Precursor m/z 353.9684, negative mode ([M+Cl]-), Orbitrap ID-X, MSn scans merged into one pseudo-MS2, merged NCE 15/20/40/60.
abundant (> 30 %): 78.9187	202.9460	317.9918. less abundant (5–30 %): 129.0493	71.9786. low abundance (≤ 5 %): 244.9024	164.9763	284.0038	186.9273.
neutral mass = 318.9990
diagnostic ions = 78.9187 = bromide
formula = C10H14BrN3O2S
rdbe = 5
smiles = CC(C)CNC(=S)NNC(=O)c1ccc(Br)o1
